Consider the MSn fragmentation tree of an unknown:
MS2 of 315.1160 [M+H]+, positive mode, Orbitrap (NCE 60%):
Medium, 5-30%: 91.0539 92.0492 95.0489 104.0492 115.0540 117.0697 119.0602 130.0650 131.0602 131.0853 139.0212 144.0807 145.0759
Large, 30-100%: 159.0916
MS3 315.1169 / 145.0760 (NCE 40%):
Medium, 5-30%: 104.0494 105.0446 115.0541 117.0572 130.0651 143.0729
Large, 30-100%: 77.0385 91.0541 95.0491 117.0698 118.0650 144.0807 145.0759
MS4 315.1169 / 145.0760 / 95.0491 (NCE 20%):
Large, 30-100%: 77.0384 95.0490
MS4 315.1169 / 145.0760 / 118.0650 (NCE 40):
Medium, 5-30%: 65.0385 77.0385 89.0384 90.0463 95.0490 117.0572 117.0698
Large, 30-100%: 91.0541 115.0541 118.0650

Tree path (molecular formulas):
C17H19N2O2S+, minus C8H10O2S gives C9H9N2+, minus CHN gives C8H8N+
1. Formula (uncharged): C17H18N2O2S
2. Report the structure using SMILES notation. Cc1ccc(S(=O)(=O)NN=C(c2ccccc2)C2CC2)cc1
